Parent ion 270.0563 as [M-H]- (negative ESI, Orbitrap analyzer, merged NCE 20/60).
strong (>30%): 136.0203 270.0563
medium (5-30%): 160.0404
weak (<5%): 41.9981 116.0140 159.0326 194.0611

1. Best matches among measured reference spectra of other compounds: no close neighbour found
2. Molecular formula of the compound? C15H10FNO3
3. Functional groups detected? phenol; benzene ring; aryl fluoride
4. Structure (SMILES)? c1(F)cc(-c2nc3cc(O)cc(C=C)c3o2)ccc1O
5. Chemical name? Prinaberel
